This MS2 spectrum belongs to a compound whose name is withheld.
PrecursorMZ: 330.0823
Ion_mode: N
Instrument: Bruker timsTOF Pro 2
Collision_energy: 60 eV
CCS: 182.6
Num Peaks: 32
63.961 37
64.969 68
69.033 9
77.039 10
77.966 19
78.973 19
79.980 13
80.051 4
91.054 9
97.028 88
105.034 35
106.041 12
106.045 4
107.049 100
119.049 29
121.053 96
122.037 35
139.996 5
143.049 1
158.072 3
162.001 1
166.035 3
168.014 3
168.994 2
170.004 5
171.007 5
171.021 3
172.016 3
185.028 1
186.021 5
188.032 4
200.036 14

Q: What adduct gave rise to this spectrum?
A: [M-H]-
Q: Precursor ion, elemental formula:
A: C14H17FNO5S-
Q: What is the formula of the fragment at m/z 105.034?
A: C7H5O-
Q: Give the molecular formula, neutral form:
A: C14H18FNO5S
Q: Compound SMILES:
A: COc1ccc(C)cc1S(=O)(=O)N1CCC(C(F)C(=O)O)C1
